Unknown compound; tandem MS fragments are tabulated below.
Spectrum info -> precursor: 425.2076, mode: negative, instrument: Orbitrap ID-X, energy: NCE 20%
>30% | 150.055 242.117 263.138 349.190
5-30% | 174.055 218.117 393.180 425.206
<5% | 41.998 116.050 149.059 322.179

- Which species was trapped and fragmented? [M-H]-
- Neutral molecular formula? C24H30N2O5
- Connectivity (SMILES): COC(=O)C(Cc1ccccc1)NC(=O)C(CC(C)C)NC(=O)c1ccc(OC)cc1
